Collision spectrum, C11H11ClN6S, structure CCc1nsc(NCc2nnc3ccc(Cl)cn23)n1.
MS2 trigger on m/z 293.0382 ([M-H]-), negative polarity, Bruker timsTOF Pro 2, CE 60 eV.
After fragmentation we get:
strong (>30%): 74.0036 89.0149 116.0256 [C6H2N3-]
weak (<5%): 65.0146 66.0094 90.0098
